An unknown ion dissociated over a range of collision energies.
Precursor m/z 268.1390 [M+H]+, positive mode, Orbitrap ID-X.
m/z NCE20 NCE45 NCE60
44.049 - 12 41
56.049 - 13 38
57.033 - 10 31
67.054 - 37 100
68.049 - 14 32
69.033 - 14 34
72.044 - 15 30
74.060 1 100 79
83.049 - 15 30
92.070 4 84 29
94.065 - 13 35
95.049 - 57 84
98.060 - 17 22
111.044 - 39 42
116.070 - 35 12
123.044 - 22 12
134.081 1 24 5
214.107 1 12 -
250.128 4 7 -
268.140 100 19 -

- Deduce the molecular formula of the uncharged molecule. C10H21NO7
- Tentative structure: OCC(CO)NC1CC(O)(CO)C(O)C(O)C1O
- Name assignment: voglibose
